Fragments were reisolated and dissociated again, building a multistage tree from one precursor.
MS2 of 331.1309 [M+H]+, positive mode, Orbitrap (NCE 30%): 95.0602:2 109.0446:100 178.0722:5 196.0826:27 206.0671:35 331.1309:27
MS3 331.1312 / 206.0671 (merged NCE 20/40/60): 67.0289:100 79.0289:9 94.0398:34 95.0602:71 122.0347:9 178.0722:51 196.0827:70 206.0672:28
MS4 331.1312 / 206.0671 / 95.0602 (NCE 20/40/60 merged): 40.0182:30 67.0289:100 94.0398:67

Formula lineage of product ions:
C15H16FN6O2+, minus C7H8FN gives C8H8N5O2+
State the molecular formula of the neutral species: C15H15FN6O2
Propose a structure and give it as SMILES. CCn1nnc2c(=O)n(CC(=O)NCc3ccc(F)cc3)cnc21
